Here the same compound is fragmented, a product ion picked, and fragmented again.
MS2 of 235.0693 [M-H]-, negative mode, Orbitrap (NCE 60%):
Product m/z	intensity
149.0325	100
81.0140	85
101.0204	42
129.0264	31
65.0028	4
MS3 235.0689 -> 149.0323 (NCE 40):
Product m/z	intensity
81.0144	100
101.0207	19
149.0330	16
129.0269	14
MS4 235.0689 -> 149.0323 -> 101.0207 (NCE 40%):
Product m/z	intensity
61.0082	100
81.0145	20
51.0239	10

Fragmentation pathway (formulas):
C9H10F3N2O2- -(C4H6O2)-> C5H4F3N2- -(FHN2)-> C5H3F2-
- Which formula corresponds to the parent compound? C9H11F3N2O2
- Please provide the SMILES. Cc1cc(C(F)(F)F)nn1CC(C)C(=O)O
